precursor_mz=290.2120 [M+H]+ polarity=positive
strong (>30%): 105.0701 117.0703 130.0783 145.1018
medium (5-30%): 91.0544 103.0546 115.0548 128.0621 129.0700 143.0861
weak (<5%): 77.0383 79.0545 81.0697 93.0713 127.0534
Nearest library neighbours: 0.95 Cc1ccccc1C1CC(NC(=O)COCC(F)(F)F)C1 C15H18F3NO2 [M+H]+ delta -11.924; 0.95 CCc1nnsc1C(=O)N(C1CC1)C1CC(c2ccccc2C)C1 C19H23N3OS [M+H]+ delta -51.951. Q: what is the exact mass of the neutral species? 289.2042. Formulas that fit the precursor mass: C11H27N7S (-0.5 ppm), C18H27NO2 (+1.9 ppm), C13H28ClN5 (+4.8 ppm), C11H24FN7O (+7.2 ppm); 6 CHNOPSFCl formulas within 10 ppm. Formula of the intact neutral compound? C18H27NO2. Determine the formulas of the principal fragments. 145.1018 C11H13+, 143.0861 C11H11+, 130.0783 C10H10+, 129.0700 C10H9+, 117.0703 C9H9+, 115.0548 C9H7+, 105.0701 C8H9+, 91.0544 C7H7+. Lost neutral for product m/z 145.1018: C7H15NO2. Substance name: 2-[3-({[3-(3-methylphenyl)cyclobutyl]amino}methyl)oxolan-3-yl]ethan-1-ol. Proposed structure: C1CC(CCO)(CNC2CC(c3cccc(C)c3)C2)CO1. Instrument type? Bruker timsTOF Pro 2. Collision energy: 40 eV. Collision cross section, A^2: 169.0.
